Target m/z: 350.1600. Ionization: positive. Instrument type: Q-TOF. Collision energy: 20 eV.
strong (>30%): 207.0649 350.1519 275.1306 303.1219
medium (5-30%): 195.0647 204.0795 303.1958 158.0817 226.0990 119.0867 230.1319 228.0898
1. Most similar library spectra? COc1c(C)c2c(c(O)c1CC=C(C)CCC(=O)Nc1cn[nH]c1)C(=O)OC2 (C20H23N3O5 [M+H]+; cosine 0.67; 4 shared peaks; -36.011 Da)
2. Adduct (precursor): [M+H]+
3. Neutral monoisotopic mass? 349.1525
4. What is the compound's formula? C18H23NO6
5. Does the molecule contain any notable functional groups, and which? lactone, amide, phenol, methoxy, benzene ring
6. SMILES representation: CONC(=O)CCC(C)=CCc1c(O)c2c(c(C)c1OC)COC2=O
